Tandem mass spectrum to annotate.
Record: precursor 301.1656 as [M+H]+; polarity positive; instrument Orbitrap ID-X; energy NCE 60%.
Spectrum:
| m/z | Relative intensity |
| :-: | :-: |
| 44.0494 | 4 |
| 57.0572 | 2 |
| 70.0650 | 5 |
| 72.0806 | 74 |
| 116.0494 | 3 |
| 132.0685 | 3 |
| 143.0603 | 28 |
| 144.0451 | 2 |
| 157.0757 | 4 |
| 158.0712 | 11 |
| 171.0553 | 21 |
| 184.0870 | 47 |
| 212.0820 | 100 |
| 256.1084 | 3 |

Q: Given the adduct [M+H]+, what is the neutral mass? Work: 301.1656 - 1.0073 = 300.1583 Da.
Q: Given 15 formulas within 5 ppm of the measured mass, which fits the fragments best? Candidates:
C16H20N4O2 -1.0 ppm, 99%
C8H24N6O4S +1.2 ppm, 97%
C9H17FN10O +4.1 ppm, 86%
Tie-break: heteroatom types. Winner C16H20N4O2 (-1.0 ppm, RDBE 9); runner-up C8H24N6O4S needs more element kinds.
Can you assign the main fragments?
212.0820 C12H10N3O+, loss of C4H11NO
184.0870 C11H10N3+, loss of C5H11NO2
72.0806 C4H10N+, loss of C12H11N3O2
70.0650 C4H8N+, loss of C12H13N3O2
44.0494 C2H6N+, loss of C14H15N3O2
Bond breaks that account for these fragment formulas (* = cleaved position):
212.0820 *C(=O)c1c(C)nn2c3ccccc3n(C)c12
184.0870 *c1c(C)nn2c3ccccc3n(C)c12
72.0806 *CCN(C)C
70.0650 *CCN(C)C
The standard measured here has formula C16H20N4O2 and structure c1cccc2c1n(C)c1c(C(=O)OCCN(C)C)c(C)nn21.
